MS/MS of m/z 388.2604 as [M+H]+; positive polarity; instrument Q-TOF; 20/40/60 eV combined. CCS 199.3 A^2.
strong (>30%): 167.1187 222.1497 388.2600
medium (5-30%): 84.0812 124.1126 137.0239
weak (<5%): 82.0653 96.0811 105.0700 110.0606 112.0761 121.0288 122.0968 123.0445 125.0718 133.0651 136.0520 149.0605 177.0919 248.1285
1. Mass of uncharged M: 387.2522
2. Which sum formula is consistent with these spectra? C22H33N3O3
3. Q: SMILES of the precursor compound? CCOc1ccccc1OC1CCN(C(=O)NC2CCN(C3CC3)CC2)CC1
